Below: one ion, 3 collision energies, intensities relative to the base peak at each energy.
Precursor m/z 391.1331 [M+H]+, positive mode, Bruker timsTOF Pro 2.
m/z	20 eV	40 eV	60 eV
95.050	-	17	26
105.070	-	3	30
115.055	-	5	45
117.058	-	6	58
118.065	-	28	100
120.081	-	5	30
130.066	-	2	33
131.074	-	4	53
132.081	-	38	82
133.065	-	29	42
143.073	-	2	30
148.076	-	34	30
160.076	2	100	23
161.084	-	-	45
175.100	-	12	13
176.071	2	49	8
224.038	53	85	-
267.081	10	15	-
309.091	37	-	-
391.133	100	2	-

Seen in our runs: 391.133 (C19H23N2O5S+) tops the low-energy scan, 118.065 (C8H8N+) tops the high-energy scan.
- For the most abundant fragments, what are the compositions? 309.091 C14H17N2O4S+, 267.081 C12H15N2O3S+, 224.038 C10H10NO3S+, 161.084 C10H11NO+, 160.076 C10H10NO+, 148.076 C9H10NO+, 143.073 C10H9N+, 133.065 C9H9O+
- Formula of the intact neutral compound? C19H22N2O5S
- What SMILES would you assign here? S(=O)(=O)(c1ccc2c(c1)CCCC(=O)N2)N1CCOCC1c1ccc(C)o1
